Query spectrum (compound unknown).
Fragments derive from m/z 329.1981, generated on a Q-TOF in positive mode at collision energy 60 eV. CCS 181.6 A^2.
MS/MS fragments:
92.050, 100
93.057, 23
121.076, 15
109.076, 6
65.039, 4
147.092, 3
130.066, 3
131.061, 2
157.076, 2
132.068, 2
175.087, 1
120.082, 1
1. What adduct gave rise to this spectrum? [M+H]+
2. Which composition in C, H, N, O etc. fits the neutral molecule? C18H24N4O2
3. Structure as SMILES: CC(C)(C)CCc1noc(C2CC(=O)N(Cc3ccccn3)C2)n1
